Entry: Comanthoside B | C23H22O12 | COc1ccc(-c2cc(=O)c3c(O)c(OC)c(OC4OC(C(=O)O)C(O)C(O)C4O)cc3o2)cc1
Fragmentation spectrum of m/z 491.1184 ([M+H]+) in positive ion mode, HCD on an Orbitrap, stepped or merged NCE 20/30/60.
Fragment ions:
minor (≤ 5 %): [491.1192 [C23H23O12+]]
moderate (5–30 %): [168.0055]
major (> 30 %): [300.0633 [C16H12O6+] / 315.0866 [C17H15O6+]]
